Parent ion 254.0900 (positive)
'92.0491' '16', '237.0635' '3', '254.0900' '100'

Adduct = [M+H]+
Neutral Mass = 253.0827
Candidate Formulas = C7H16N3O5P (-0.1 ppm), C12H10F3N3 (+0.2 ppm), C7H8FN9O (-3.4 ppm), C9H11F4N3O (-4.4 ppm); 8 CHNOPSFCl formulas within 5 ppm
Formula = C12H10F3N3
Fragments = 237.0635 C12H8F3N2+; 92.0491 C6H6N+
Neutral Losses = H3N (ammonia) to 237.0635
Smiles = c1(NCc2cccnc2)cc(C(F)(F)F)ccn1
Instrument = Orbitrap ID-X
Collision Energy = NCE 20
